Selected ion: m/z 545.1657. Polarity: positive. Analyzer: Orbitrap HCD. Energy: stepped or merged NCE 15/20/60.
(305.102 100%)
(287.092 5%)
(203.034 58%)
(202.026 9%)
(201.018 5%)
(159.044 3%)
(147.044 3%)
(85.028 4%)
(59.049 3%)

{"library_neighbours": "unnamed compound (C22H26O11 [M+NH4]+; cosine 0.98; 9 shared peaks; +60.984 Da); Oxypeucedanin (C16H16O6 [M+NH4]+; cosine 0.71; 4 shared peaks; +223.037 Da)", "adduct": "[M+H-2H2O]+", "candidate_formulas": "C27H32O14 (+0.6 ppm), C25H34F2O11S (+1.0 ppm), C27H34FN2O7PS (-2.2 ppm), C15H33ClF4N8O7S (-3.8 ppm); 375 CHNOPSFCl formulas within 5 ppm", "formula": "C27H32O14", "class": "Phenylpropanoids and polyketides > Flavonoids > Flavonoid glycosides", "np_class": "Shikimates and Phenylpropanoids > Flavonoids > Flavanones", "groups": "ketone; phenol; alcohol; glycoside; benzene ring", "smiles": "CC1OC(OCC2OC(Oc3cc(O)c4c(c3)OC(c3ccc(O)cc3)CC4=O)C(O)C(O)C2O)C(O)C(O)C1O", "name": "Naringenin-7-O-rutinoside", "main_family": "Rutaceae"}
